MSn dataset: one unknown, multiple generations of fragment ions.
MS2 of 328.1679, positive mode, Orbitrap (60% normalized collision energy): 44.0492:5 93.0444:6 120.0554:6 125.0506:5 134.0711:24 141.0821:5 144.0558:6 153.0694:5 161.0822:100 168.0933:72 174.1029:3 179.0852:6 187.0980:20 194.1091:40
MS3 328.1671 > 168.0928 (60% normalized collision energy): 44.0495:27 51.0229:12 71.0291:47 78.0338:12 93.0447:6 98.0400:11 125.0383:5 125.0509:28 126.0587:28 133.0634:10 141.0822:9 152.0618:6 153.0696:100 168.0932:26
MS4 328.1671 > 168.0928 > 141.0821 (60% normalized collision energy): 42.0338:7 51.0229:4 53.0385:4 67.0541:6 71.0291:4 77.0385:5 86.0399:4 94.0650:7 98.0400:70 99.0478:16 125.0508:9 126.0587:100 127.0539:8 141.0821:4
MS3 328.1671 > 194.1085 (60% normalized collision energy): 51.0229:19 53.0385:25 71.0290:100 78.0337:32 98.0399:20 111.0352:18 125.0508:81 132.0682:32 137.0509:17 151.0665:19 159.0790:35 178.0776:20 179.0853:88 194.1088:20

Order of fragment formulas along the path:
C16H19FN7+ -(C8H8N4)-> C8H11FN3+ -(CHN)-> C7H10FN2+
C16H19FN7+ -(C6H6N4)-> C10H13FN3+
- How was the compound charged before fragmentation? [M+H]+
- Formula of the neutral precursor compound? C16H18FN7
- SMILES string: CCc1ncnc(N2CCN(c3ncnc4cc[nH]c34)CC2)c1F
